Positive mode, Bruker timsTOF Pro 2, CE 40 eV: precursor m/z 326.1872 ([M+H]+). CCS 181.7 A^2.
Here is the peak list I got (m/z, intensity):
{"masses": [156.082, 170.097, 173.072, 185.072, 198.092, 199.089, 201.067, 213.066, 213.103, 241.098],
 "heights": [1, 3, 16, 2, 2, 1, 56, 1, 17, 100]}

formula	C19H23N3O2
smiles	c1(=O)c2ccccc2nc(CCC(=O)N2CCC2(C)C)n1C1CC1
